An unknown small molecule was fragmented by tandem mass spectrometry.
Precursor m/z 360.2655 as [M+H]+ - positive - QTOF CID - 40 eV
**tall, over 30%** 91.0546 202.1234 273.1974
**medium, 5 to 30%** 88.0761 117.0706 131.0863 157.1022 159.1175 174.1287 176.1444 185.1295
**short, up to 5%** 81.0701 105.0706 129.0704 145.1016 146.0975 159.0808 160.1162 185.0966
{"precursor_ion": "C21H34N3O2+", "fragments": "273.1974 C17H25N2O+, 202.1234 C13H16NO+, 185.1295 C9H17N2O2+, 176.1444 C12H18N+, 159.1175 C12H15+, 117.0706 C9H9+, 91.0546 C7H7+, 88.0761 C4H10NO+", "diagnostic_ions": "91.0546 = benzyl/tropylium", "formula": "C21H33N3O2", "groups": "tertiary amine, urea, benzene ring, piperidine, morpholine", "smiles": "CC(C)(CNC(=O)N1CCC(Cc2ccccc2)CC1)N1CCOCC1"}
